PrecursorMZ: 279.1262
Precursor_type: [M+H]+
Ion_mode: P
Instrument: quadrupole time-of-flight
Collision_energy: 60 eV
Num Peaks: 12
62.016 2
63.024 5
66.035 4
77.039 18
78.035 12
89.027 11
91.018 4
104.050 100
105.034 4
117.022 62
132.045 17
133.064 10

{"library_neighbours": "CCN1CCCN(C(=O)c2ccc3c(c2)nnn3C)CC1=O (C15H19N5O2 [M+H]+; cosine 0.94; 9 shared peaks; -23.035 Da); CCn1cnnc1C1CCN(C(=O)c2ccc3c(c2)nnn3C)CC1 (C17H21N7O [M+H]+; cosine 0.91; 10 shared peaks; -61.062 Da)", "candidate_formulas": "C13H15FN4O2 (+3.7 ppm), C13H24ClO2P (-4.7 ppm), C8H13F3N8 (-9.4 ppm); 21 CHNOPSFCl formulas within 10 ppm", "formula": "C13H15FN4O2", "fragments": "132.045 C5H7FNO2+, 105.034 C7H5O+", "diagnostic_ions": "105.034 = benzoyl", "smiles": "Cn1nnc2cc(C(=O)N3CC(F)CC3CO)ccc21"}
